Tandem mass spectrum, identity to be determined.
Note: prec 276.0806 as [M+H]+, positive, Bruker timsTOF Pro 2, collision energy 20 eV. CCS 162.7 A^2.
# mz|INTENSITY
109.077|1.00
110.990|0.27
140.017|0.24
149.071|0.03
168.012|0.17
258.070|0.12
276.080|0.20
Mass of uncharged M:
275.0728
Which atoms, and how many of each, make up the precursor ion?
C13H14N3O2S+
Major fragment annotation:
140.017 C6H6NOS+; 110.990 C5H3OS+; 109.077 C6H9N2+
m/z 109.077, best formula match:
C6H9N2+
Which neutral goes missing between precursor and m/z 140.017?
C7H8N2O
Which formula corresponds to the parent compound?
C13H13N3O2S
Rings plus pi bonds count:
9
Contained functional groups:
amide, pyridine, thiophene
Suggested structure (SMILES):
Cc1ccnc(NC(=O)CNC(=O)c2cccs2)c1
